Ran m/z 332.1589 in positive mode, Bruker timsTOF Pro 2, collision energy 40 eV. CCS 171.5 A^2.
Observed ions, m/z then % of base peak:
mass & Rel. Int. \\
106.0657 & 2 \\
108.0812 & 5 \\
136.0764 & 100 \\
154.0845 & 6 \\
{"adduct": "[M+H]+", "formula": "C15H20F3N3O2", "smiles": "Cc1ccc(CNC(=O)N2CCCC(C(F)(F)F)C2)c(=O)n1C"}
